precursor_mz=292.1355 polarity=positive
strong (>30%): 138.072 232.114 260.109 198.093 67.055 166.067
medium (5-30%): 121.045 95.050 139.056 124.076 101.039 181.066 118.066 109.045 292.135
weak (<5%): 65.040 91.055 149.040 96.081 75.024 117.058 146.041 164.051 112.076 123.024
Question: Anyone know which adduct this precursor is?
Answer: [M+H]+
Question: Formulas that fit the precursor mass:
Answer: C8H20ClF2N5O2 (+3.0 ppm), C16H18FNO3 (+4.0 ppm), C19H17NO2 (+7.9 ppm), C9H15F2N7O2 (+9.3 ppm); 21 CHNOPSFCl formulas within 10 ppm
Question: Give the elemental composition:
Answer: C16H18FNO3
Question: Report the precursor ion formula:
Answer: C16H19FNO3+
Question: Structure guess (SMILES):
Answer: COC(=O)C(CNC(=O)C1CC=CC1)c1ccc(F)cc1
Question: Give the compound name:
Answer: methyl 3-[(cyclopent-3-en-1-yl)formamido]-2-(4-fluorophenyl)propanoate
Question: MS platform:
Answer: Bruker timsTOF Pro 2
Question: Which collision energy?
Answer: 20/40/60 eV combined
